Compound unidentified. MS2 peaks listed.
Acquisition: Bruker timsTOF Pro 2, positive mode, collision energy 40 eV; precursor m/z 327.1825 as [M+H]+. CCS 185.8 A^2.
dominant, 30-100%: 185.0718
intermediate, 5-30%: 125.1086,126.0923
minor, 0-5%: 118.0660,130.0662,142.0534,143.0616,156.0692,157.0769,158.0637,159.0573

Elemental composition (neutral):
C18H22N4O2
SMILES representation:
Cc1ccccc1-n1cc(C(=O)NC(C)CN2CCCC2=O)cn1
